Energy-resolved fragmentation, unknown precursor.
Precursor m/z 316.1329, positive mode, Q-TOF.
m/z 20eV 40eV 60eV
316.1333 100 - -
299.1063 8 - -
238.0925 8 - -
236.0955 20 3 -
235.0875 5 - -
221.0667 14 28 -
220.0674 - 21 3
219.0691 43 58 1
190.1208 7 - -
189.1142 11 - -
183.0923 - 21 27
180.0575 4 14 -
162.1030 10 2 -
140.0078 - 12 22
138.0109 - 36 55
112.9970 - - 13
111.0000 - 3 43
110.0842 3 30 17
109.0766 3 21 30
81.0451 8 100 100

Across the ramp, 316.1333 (C16H19ClN5+) is the base peak at the low end and 81.0451 (C4H5N2+) at the high end.
Adduct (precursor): [M+H]+
List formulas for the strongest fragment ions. 236.0955 C12H15ClN3+; 219.0691 C12H12ClN2+; 189.1142 C10H13N4+; 183.0923 C12H11N2+; 111.0000 C6H4Cl+; 110.0842 C6H10N2+; 109.0766 C6H9N2+; 81.0451 C4H5N2+
Determine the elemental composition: C16H18ClN5
SMILES: CC(C)c1c(NCc2cn[nH]c2)cnn1-c1ccccc1Cl
Proposed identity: 1-(2-chlorophenyl)-5-(propan-2-yl)-N-[(1H-pyrazol-4-yl)methyl]-1H-pyrazol-4-amine
